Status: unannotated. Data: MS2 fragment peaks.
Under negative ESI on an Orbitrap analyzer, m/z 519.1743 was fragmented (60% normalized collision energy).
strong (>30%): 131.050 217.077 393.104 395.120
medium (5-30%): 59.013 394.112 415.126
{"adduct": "[M-H]-", "formula": "C26H27F3N2O6", "class": "Indoles and derivatives / N-alkylindoles", "groups": "amide; alcohol; benzene ring; indole; aryl fluoride", "smiles": "CC(C)(CO)c1cc2cc(NC(=O)C3(c4ccc5c(c4)OC(F)(F)O5)CC3)c(F)cc2n1CC(O)CO", "name": "Tezacaftor"}
